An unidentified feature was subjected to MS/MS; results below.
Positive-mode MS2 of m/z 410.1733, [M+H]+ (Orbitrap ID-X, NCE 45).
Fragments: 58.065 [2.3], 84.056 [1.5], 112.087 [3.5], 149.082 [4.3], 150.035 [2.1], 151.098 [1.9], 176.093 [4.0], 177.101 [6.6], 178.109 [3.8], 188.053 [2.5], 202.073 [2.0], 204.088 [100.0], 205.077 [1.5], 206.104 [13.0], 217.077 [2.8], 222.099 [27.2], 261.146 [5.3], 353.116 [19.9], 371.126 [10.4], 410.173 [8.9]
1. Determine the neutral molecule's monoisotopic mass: 409.1663
2. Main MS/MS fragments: 353.116 C17H14FN6O2+
3. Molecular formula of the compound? C20H20FN7O2
4. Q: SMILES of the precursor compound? CCN1Cc2c(ccc(F)c2C#N)OC(C)CNC(=O)c2c(N)nn3ccc1nc23
5. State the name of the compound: elzovantinib
